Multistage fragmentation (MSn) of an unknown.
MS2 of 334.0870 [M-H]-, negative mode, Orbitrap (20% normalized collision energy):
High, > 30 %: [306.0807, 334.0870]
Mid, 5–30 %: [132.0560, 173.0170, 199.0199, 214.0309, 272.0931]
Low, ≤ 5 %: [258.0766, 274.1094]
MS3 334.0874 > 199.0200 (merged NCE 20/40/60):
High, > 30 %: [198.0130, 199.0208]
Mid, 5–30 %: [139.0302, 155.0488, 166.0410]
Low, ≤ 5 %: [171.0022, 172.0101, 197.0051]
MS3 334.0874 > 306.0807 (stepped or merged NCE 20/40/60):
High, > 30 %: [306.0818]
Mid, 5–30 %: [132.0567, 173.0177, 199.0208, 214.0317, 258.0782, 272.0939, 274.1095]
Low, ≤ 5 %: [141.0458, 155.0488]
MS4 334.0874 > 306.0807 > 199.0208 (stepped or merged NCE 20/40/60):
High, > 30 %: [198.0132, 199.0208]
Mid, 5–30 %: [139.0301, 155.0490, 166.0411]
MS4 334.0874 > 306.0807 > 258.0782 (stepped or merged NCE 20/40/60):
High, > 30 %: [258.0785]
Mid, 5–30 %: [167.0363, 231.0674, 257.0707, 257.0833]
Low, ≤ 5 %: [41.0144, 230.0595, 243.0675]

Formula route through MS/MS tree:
C16H12N7S- -(N2)-> C16H12N5S- -(CH4S)-> C15H8N5-
What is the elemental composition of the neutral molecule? C16H13N7S. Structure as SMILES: Cc1cccnc1Nc1nc(-c2cccc(-n3cnnn3)c2)cs1.
